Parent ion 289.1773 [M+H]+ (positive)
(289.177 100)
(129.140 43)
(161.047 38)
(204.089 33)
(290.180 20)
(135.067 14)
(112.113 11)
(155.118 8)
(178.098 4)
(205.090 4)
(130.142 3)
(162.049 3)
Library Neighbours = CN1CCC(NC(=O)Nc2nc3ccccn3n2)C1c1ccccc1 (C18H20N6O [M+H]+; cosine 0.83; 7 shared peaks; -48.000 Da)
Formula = C14H20N6O
Fragments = 204.089 C9H10N5O+; 161.047 C7H5N4O+; 135.067 C6H7N4+; 129.140 C7H17N2+; 112.113 C7H14N+
Groups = tertiary amine; urea; pyridine; piperidine
Smiles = O=C(NCCN1CCCCC1)Nc1nc2ccccn2n1
Instrument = Bruker timsTOF Pro 2
Collision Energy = 20 eV
Ccs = 168.9
